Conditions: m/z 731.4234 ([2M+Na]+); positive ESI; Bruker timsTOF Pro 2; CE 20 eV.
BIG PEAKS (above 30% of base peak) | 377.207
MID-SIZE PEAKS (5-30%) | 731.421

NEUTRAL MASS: 354.2168
FORMULA: C19H26N6O
FRAGMENTS: 377.207 C19H26N6NaO+
RDBE: 10
